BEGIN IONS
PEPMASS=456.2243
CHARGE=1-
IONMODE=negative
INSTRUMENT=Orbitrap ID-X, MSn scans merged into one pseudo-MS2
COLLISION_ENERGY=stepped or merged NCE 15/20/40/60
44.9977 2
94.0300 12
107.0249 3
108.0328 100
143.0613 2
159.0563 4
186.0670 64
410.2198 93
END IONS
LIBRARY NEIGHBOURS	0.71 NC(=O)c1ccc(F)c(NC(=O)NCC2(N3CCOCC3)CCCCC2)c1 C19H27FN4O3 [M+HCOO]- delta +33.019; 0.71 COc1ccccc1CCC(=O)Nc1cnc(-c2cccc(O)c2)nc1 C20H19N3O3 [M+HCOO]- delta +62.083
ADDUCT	[M+HCOO]-
FORMULA	C22H29N5O3
FRAGMENTS	410.2198 C22H28N5O3-, 186.0670 C10H8N3O-, 159.0563 C9H7N2O-, 108.0328 C5H4N2O-, 94.0300 C5H4NO-
NEUTRAL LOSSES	CH2O2 (formic acid from the adduct) to 410.2198
GROUPS	amide, urea, pyridine, piperidine
SMILES	CCC(CC)C(=O)N1CCC(NC(=O)Nc2ccc(Oc3cccnc3)nc2)CC1
